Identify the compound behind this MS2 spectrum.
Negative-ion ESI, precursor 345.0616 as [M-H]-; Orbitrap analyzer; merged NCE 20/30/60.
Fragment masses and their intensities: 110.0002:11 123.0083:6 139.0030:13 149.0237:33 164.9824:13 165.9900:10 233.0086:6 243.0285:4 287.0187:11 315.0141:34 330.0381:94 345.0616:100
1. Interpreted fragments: 330.0381 C16H10O8-, 315.0141 C15H7O8-, 287.0187 C14H7O7-, 149.0237 C8H5O3-, 123.0083 C6H3O3-
2. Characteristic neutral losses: CH3 (a methyl radical) to 330.0381
3. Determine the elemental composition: C17H14O8
4. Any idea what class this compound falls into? Phenylpropanoids and polyketides > Flavonoids
5. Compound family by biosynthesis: Shikimates and Phenylpropanoids; Flavonoids; Flavones
6. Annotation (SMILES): COc1c(O)ccc(O)c1-c1cc(=O)c2c(O)cc(O)c(OC)c2o1
7. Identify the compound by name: Ganhuangenin
